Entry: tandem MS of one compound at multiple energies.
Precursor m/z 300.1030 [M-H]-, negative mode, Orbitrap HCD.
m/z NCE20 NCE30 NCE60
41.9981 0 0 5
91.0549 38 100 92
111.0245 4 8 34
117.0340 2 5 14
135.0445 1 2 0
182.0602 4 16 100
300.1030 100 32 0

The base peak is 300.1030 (C20H14NO2-) when the collision energy is low and 182.0602 (C12H8NO-) when it is high.
What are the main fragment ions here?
182.0602 C12H8NO-, 117.0340 C8H5O-, 91.0549 C7H7-
Determine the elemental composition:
C20H15NO2
Structural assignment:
O=C(Cc1ccccc1)Nc1ccc2c(c1)oc1ccccc12
